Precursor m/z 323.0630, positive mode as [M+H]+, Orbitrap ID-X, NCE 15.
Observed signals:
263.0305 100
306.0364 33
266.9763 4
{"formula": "C13H14N4O2S2", "precursor_ion": "C13H15N4O2S2+", "rdbe": "9", "smiles": "NC(=O)NC(=O)CSc1ncnc2sc3c(c12)CCCC3"}
